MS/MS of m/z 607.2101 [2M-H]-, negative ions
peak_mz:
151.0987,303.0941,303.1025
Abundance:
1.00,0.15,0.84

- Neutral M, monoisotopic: 304.1091
- Provide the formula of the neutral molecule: C15H17ClN4O
- Major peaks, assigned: 303.1025 C15H16ClN4O-; 151.0987 C7H11N4-
- Best-matching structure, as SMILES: O=C(Cc1ccc(Cl)cc1)N1CCC(c2nnc[nH]2)CC1
- Instrument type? Bruker timsTOF Pro 2
- Which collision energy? 40 eV
- CCS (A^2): 265.1
